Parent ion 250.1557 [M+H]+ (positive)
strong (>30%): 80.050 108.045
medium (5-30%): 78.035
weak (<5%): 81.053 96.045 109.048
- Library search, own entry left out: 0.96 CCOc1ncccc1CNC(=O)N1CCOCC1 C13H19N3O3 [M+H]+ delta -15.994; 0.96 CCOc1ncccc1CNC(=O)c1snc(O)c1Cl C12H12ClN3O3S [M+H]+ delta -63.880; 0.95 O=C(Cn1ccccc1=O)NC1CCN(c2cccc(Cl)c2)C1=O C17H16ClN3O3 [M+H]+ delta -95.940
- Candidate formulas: C10H20FN3O3 (-1.8 ppm), C13H19N3O2 (+2.8 ppm), C11H24NO3P (-3.8 ppm), C12H24ClNO2 (-4.5 ppm), C8H20ClN7 (+6.2 ppm)
- Assigned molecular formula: C13H19N3O2
- For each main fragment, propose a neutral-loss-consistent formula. 108.045 C6H6NO+, 80.050 C5H6N+, 78.035 C5H4N+
- What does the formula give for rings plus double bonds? 6
- Present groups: urea, pyridine
- 2D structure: CC(C)Oc1ncccc1CNC(=O)N1CCC1
- Instrument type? Bruker timsTOF Pro 2
- CE: 60 eV
